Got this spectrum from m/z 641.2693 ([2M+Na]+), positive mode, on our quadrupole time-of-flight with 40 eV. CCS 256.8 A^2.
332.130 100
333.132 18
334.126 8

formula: C16H23NO3S
fragments: 332.130 C16H23NNaO3S+
